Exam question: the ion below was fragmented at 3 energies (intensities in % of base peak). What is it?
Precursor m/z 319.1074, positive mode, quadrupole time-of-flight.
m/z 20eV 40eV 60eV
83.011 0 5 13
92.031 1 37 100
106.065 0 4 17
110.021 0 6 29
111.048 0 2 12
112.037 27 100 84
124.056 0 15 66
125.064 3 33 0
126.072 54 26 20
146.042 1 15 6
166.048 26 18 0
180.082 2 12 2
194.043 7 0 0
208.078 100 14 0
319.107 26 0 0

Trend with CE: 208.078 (C11H11FNO2+) dominant early, 92.031 (C3H4F2N+) dominant late.
1. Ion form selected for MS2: [M+H]+
2. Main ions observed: 208.078 C11H11FNO2+, 180.082 C10H11FNO+, 166.048 C6H7F3NO+, 146.042 C6H6F2NO+, 126.072 C7H9FN+, 125.064 C7H8FN+, 124.056 C7H7FN+, 112.037 C3H5F3N+
3. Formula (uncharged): C14H14F4N2O2
4. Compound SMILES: c1(C)ccc(NC(=O)C2CC(=O)N(CC(F)(F)F)C2)c(F)c1
